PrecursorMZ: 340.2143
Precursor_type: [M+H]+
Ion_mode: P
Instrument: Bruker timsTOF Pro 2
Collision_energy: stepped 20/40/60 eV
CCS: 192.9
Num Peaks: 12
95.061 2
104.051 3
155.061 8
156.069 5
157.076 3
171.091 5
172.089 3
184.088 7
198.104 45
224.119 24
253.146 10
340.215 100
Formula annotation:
C19H25N5O
Which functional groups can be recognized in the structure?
amide, tertiary amine, aniline nitrogen, benzene ring, piperazine, pyrimidine
SMILES:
c1(-c2ccccc2)nccc(N2CCN(CC(=O)NC(C)C)CC2)n1
